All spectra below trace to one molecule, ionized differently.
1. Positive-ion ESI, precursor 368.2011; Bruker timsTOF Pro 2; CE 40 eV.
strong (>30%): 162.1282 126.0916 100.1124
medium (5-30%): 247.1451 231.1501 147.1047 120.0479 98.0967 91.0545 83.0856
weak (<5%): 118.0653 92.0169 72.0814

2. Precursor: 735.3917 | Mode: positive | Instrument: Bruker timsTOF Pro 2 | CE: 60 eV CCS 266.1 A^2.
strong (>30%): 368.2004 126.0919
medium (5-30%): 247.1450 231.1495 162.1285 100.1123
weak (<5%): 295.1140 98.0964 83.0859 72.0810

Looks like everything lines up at 367.1938 from 368.2011 as [M+H]+; 367.1922 from 735.3917 as [2M+H]+ neutral.
{"formula": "C18H29N3O3S", "fragments": "from the [M+H]+ precursor, 231.1501 C14H19N2O+; 126.0916 C7H12NO+; 100.1124 C6H14N+; 98.0967 C6H12N+; 83.0856 C6H11+", "name": "N-{[4-(diethylsulfamoyl)phenyl]methyl}azepane-1-carboxamide", "smiles": "CCN(CC)S(=O)(=O)c1ccc(CNC(=O)N2CCCCCC2)cc1"}
